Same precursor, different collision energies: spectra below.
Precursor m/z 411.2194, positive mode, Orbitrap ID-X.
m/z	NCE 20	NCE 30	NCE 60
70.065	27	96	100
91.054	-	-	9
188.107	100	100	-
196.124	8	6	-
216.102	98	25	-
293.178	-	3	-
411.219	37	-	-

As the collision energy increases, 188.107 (C12H14NO+) gives way to 70.065 (C4H8N+) as the dominant ion.
- What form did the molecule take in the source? [M+H]+
- Fragment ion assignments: 216.102 C13H14NO2+; 188.107 C12H14NO+; 70.065 C4H8N+
- What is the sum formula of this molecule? C23H27FN4O2
- Structural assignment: O=C(C1CCCN1C(=O)Cc1ccccc1)N1CCCN(c2ncccc2F)CC1
